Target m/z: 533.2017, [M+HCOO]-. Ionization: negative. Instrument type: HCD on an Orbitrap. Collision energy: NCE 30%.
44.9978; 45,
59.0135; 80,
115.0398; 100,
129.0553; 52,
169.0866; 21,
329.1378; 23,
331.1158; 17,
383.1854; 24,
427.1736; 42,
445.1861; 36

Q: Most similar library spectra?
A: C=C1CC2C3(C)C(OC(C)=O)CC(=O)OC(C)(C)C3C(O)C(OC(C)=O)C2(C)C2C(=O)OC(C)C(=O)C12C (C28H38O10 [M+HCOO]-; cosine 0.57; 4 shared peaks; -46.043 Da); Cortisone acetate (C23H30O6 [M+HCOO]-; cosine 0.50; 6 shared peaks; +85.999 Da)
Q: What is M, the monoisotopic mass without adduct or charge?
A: 488.2046
Q: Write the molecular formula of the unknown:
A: C26H32O9
Q: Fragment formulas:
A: 427.1736 C24H27O7-; 129.0553 C6H9O3-; 115.0398 C5H7O3-; 59.0135 C2H3O2-; 44.9978 CHO2-
Q: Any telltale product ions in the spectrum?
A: 59.0135 = acetate or sugar cross-ring ion
Q: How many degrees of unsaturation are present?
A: 11
Q: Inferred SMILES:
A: C1(O)CC2(C)C(c3ccoc3)OC(=O)C3OC32C2(C)C(=O)CC3C(C)(C)OC(=O)CC(O)C3(C)C12
